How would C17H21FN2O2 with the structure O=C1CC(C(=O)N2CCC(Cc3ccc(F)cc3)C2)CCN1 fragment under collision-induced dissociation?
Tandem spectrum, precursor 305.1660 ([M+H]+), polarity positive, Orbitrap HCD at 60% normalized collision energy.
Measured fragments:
(98.0597,100) (C5H8NO+)
(109.0445,68) (C7H6F+)
(180.1182,65) (C11H15FN+)
(123.0237,65)
(55.0176,60) (C3H3O+)
(55.0539,57) (C4H7+)
(70.0648,41) (C4H8N+)
(135.0601,28) (C9H8F+)
